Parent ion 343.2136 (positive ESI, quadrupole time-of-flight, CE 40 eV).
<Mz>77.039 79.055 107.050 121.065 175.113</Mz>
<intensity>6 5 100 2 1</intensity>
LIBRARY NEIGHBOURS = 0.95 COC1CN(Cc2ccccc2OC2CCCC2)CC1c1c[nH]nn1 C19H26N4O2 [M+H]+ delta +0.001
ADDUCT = [M+H]+
FORMULA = C19H26N4O2
SMILES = OC1(Cn2ccnn2)CCN(Cc2ccccc2OC2CCCC2)C1
NAME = 1-{[2-(cyclopentyloxy)phenyl]methyl}-3-[(1H-1,2,3-triazol-1-yl)methyl]pyrrolidin-3-ol
